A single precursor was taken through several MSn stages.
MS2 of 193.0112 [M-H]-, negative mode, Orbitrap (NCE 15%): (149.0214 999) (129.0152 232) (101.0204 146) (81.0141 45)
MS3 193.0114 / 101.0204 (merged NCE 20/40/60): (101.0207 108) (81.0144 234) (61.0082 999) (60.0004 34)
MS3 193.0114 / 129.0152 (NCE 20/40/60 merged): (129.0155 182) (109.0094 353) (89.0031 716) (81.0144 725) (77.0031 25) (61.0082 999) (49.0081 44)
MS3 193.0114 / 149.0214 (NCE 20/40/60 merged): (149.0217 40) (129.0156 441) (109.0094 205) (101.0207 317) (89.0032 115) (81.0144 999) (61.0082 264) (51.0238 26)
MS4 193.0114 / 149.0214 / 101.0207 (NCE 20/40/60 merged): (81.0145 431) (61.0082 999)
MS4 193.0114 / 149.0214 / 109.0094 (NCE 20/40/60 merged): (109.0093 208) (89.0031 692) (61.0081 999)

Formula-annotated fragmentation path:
C7H4F3O3-, minus C2HFO3 gives C5H3F2-
C7H4F3O3-, minus CHFO2 gives C6H3F2O-
C7H4F3O3-, minus CO2 gives C6H4F3O-, minus CHFO gives C5H3F2-
C7H4F3O3-, minus CO2 gives C6H4F3O-, minus F2H2 gives C6H2FO-
Formula: C7H5F3O3
Smiles: o1cc(C(F)(F)F)cc1CC(=O)O
